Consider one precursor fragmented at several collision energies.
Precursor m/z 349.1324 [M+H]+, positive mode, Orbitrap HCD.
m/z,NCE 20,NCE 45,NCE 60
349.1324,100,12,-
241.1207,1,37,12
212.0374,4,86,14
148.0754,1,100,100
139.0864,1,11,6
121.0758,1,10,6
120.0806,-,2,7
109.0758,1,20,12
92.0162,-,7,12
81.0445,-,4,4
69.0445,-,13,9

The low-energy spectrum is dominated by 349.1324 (C16H21N4O3S+), the high-energy spectrum by 148.0754 (C9H10NO+).
fragments	212.0374 C9H10NO3S+; 148.0754 C9H10NO+; 121.0758 C7H9N2+; 109.0758 C6H9N2+; 92.0162 C2H6NOS+; 69.0445 C3H5N2+
formula	C16H20N4O3S
smiles	CN(C)S(=O)(=O)c1ccc(C(=O)N2CC(Cn3ccnc3)C2)cc1
